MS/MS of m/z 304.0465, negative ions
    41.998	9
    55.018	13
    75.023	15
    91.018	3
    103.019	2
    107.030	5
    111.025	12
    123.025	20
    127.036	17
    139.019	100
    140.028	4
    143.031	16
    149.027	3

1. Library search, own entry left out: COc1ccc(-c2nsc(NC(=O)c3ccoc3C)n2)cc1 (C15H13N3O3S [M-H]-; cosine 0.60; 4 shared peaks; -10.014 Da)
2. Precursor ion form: [M-H]-
3. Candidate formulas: C10H7F4N5O2 (+0.6 ppm), C12H13F2NO4S (+1.4 ppm), C7H8F5N5O3 (-3.1 ppm); 27 CHNOPSFCl formulas within 5 ppm
4. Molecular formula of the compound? C12H13F2NO4S
5. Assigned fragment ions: 127.036 C7H5F2-; 107.030 C7H4F-; 55.018 C3H3O-; 41.998 CNO-
6. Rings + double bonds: 6
7. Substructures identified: amide; sulfonamide; benzene ring; aryl fluoride
8. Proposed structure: Cc1cc(F)c(S(=O)(=O)NC(=O)C2(C)COC2)cc1F
9. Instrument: Orbitrap ID-X
10. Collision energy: NCE 60
